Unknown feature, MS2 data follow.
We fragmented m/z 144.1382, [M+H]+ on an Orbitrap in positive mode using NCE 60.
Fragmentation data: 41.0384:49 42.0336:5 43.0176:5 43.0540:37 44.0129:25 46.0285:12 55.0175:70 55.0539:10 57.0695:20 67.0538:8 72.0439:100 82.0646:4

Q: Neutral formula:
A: C8H17NO
Q: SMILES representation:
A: CCCC(CCC)C(N)=O
Q: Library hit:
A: Valpromide
